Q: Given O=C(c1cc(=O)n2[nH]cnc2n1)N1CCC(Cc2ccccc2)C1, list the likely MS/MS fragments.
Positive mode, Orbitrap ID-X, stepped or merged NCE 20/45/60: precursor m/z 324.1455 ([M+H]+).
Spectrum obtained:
strong (>30%): 91.0539 [C7H7+] 324.1453 [C17H18N5O2+]
medium (5-30%): 85.0505 105.0695 [C8H9+] 117.0696 [C9H9+] 135.0298 [C5H3N4O+] 137.0456 [C5H5N4O+] 143.0853 [C11H11+] 145.1010 [C11H13+] 150.0296 160.1119 [C11H14N+] 165.0406 [C6H5N4O2+] 192.0513 [C7H6N5O2+]
weak (<5%): 43.0290 68.0128 [C3H2NO+] 68.0492 [C4H6N+] 115.0539 [C9H7+] 128.0616 [C10H8+] 130.0774 [C10H10+]
